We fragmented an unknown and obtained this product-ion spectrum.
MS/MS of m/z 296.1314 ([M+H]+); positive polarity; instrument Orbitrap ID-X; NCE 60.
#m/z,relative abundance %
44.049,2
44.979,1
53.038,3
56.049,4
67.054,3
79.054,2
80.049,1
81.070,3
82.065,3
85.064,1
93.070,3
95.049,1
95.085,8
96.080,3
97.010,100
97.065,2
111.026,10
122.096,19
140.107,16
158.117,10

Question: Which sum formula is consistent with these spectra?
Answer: C15H21NO3S
Question: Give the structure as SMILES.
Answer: O=C(O)CCC1CCN(C(=O)CCc2cccs2)CC1
